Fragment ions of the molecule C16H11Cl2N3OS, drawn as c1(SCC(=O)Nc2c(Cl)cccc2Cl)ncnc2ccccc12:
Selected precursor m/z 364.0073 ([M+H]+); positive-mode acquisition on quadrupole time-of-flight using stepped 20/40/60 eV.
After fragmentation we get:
[117.058,105]
[118.055,122]
[129.045,312]
[131.061,79]
[144.069,999]
[147.056,81]
[162.025,86]
[163.033,376]
[173.988,167]
[175.033,411]
[177.049,581]
[203.028,333]
[364.008,710]
